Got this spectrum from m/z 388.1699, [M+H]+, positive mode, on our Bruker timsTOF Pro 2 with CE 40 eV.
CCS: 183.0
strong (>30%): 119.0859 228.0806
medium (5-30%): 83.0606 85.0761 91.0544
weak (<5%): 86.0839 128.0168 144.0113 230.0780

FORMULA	C20H25N3O3S
SMILES	CC(C)(CC(=O)N1CCN(S(=O)(=O)c2cccnc2)CC1)c1ccccc1
